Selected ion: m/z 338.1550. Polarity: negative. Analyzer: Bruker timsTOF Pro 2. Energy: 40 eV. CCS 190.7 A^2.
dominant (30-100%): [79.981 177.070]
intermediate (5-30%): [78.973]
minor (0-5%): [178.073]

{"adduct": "[M-H]-", "precursor_ion": "C16H24N3O3S-", "formula": "C16H25N3O3S", "groups": "sulfonamide; urea; benzene ring; piperidine", "smiles": "CCc1ccccc1CNC(=O)N1CCC(CS(N)(=O)=O)CC1", "name": "N-[(2-ethylphenyl)methyl]-4-(sulfamoylmethyl)piperidine-1-carboxamide"}
